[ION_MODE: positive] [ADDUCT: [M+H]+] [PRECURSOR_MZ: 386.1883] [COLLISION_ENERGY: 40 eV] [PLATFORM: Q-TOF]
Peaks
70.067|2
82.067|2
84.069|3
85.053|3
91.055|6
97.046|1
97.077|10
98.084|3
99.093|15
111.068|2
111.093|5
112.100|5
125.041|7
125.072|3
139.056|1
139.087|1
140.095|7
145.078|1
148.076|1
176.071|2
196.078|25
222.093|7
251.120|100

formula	C21H24FN3O3
smiles	O=C(CN1CCN(C(=O)COc2ccccc2F)CC1)NCc1ccccc1
name	N-benzyl-2-{4-[2-(2-fluorophenoxy)acetyl]piperazin-1-yl}acetamide
